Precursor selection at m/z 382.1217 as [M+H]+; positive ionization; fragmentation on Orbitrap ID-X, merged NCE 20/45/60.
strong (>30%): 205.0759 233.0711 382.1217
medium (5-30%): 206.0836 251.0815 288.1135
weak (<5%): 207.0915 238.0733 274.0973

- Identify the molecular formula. C20H19N3O3S
- Anyone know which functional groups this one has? carboxylic acid, amide, thioether, benzene ring, pyridine
- What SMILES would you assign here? CSCCC(NC(=O)c1cc(-c2ccccn2)nc2ccccc12)C(=O)O
